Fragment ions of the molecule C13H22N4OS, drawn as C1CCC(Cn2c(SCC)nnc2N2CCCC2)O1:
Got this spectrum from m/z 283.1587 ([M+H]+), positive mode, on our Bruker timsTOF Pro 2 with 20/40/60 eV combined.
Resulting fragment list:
strong (>30%): 283.159 [C13H23N4OS+]
medium (5-30%): 199.102 [C8H15N4S+] 198.093 197.086 [C8H13N4S+] 171.070 [C6H11N4S+] 129.024
weak (<5%): 255.127 [C11H19N4OS+] 183.070 [C7H11N4S+] 170.062 169.055 [C6H9N4S+] 157.055 [C5H9N4S+] 141.049 97.076 85.065 [C5H9O+] 70.065 [C4H8N+]
